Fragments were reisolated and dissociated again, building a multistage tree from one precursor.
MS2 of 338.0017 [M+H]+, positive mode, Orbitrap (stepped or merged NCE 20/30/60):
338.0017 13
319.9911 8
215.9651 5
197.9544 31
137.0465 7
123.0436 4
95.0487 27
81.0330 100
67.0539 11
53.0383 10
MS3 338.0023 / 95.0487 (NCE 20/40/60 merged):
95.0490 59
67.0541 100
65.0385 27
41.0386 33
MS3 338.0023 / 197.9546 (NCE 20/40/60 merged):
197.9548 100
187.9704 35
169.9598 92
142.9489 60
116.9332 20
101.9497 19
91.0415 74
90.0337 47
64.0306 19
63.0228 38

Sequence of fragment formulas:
C14H13BrNO4+, minus C8H6BrNO3 gives C6H7O+
C14H13BrNO4+, minus C7H8O3 gives C7H5BrNO+
Elemental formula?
C14H12BrNO4
Structure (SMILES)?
o1cccc1CCC(=O)Nc1cc(Br)cc(C(=O)O)c1
